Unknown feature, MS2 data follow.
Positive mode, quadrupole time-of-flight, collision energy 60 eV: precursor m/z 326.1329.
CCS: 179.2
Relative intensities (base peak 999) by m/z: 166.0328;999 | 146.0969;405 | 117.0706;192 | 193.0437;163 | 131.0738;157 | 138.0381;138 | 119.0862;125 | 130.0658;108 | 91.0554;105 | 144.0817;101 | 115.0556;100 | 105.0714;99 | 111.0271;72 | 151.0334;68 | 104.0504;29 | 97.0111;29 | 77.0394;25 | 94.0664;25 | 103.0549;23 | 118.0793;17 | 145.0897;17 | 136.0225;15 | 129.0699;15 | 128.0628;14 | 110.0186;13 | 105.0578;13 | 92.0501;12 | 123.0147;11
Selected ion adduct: [M+H]+
What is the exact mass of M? 325.1249
Main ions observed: 193.0437 C9H9N2OS+; 146.0969 C10H12N+; 131.0738 C9H9N+; 119.0862 C9H11+; 117.0706 C9H9+
Annotate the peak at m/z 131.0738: C9H9N+
So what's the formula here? C18H19N3OS
What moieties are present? tertiary amine, benzene ring, thiophene, pyrimidine
Please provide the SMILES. Cc1sc2nc(CN3CCc4ccccc4C3)[nH]c(=O)c2c1C
